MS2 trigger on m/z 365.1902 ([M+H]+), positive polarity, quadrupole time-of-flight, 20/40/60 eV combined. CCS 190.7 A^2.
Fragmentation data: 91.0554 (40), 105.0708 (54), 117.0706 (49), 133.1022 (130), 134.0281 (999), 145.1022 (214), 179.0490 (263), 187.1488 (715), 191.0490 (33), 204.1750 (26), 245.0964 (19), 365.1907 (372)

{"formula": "C19H28N2O3S", "smiles": "CC(C)c1ccc(C2CCCCN2C(=O)CN2CCCS2(=O)=O)cc1", "name": "2-(2-oxo-2-{2-[4-(propan-2-yl)phenyl]piperidin-1-yl}ethyl)-1lambda6,2-thiazolidine-1,1-dione"}
